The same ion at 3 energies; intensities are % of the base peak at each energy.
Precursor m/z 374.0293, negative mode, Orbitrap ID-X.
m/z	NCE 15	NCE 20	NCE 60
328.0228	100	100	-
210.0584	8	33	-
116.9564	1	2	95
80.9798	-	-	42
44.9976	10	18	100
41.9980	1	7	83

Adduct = [M+HCOO]-
Formula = C14H16ClNO2S2
Smiles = O=C(NCCC(CCO)c1cccs1)c1ccc(Cl)s1
